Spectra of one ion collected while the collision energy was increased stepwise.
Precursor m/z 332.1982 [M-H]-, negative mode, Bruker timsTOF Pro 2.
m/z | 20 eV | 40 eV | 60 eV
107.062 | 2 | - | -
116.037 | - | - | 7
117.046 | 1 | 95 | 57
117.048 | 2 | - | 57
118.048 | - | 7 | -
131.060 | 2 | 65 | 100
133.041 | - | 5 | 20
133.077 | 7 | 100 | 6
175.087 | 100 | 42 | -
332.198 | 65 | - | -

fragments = 175.087 C10H11N2O-, 133.077 C8H9N2-, 133.041 C7H5N2O-, 117.048 C7H5N2-, 117.046 C7H5N2-
formula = C18H27N3O3
smiles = CCCCN(CCO)CC(=O)N1c2ccccc2NC(=O)CC1C
name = 5-{2-[butyl(2-hydroxyethyl)amino]acetyl}-4-methyl-2,3,4,5-tetrahydro-1H-1,5-benzodiazepin-2-one
